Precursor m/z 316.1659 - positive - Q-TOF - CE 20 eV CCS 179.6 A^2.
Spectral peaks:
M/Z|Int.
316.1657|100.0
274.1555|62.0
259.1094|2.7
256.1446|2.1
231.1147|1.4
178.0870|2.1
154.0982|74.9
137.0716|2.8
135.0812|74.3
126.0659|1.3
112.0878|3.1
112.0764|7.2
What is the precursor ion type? [M+H]+
Q: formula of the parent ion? C17H22N3O3+
Identify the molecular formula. C17H21N3O3
Compound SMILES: CCN1CC(c2noc(Cc3ccc(OC)cc3C)n2)CC1=O
